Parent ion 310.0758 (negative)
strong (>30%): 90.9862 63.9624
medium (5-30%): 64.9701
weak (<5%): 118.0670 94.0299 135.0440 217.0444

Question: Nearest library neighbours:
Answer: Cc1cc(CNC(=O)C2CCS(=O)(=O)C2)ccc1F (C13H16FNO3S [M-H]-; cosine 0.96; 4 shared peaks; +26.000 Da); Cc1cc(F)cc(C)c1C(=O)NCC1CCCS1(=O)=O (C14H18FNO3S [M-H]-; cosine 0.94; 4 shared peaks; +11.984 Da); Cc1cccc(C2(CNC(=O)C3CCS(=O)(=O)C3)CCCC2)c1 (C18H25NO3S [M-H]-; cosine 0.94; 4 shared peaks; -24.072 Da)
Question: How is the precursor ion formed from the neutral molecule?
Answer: [M-H]-
Question: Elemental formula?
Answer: C14H17NO5S
Question: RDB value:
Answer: 7
Question: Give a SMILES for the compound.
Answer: O=C(O)c1ccc(CCNC(=O)C2CCS(=O)(=O)C2)cc1
Question: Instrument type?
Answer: Bruker timsTOF Pro 2
Question: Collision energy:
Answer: 60 eV
Question: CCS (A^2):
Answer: 176.3
